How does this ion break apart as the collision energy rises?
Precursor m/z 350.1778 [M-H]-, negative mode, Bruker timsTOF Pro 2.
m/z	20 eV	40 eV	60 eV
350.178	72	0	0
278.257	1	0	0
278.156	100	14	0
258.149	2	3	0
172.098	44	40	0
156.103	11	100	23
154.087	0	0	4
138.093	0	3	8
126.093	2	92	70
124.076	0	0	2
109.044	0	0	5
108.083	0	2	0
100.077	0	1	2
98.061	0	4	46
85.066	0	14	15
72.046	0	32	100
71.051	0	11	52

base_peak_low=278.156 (C16H21FNO2-); base_peak_high=72.046 (C3H6NO-)
1. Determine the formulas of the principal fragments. 278.156 C16H21FNO2-; 172.098 C8H14NO3-; 156.103 C8H14NO2-; 126.093 C7H12NO-; 98.061 C5H8NO-; 85.066 C5H9O-; 72.046 C3H6NO-; 71.051 C4H7O-
2. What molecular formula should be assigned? C19H26FNO4
3. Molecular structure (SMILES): CC(CCc1ccccc1F)C(=O)N(CCC(=O)O)C1CCOCC1
4. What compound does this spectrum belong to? 3-[4-(2-fluorophenyl)-2-methyl-N-(oxan-4-yl)butanamido]propanoic acid
